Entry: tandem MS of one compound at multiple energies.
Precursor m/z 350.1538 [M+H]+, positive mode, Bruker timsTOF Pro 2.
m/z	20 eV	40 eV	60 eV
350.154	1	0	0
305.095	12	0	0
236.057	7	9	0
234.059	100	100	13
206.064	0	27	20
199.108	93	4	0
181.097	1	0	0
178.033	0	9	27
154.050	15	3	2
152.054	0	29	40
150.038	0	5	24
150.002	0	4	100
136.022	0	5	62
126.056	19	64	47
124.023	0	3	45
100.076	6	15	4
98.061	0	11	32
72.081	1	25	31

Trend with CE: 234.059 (C12H12NO2S+) dominant early, 150.002 (C7H4NOS+) dominant late.
Question: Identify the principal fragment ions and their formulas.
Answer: 305.095 C15H17N2O3S+, 234.059 C12H12NO2S+, 206.064 C11H12NOS+, 199.108 C9H15N2O3+, 178.033 C9H8NOS+, 154.050 C7H8NO3+, 152.054 C8H10NS+, 150.038 C8H8NS+
Question: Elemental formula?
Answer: C17H23N3O3S
Question: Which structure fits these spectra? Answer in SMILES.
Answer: CCNC(=O)C(C)NC(=O)CCC(=O)N1CCSc2ccccc21
